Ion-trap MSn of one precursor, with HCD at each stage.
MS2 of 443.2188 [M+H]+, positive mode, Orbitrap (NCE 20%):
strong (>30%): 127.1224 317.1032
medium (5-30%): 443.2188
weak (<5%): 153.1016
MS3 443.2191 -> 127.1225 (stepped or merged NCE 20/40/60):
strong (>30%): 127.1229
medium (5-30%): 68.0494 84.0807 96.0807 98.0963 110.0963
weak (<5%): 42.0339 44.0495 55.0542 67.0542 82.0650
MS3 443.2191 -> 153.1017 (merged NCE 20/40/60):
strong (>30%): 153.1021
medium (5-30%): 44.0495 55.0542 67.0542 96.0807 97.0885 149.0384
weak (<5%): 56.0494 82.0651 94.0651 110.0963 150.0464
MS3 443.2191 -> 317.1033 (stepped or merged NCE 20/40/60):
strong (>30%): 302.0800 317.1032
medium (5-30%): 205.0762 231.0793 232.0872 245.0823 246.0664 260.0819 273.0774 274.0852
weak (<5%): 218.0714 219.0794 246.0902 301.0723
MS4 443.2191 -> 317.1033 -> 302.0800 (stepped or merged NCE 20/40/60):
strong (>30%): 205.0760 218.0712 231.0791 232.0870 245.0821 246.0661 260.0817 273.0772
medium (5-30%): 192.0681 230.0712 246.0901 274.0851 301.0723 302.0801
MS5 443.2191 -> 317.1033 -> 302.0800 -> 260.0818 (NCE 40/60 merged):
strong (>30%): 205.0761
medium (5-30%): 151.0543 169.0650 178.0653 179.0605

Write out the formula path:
C25H27N6O2+ -(C18H12N4O2)-> C7H15N2+
C25H27N6O2+ -(C17H14N4O)-> C8H13N2O+
C25H27N6O2+ -(C7H14N2)-> C18H13N4O2+ -(CH3)-> C17H10N4O2+ -(CNO)-> C16H10N3O+
Formula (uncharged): C25H26N6O2
Name: Theliatinib
Output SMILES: C#Cc1cccc(Nc2ncnc3cc(OC)c(NC(=O)N4CC5CCN(C)C5C4)cc23)c1
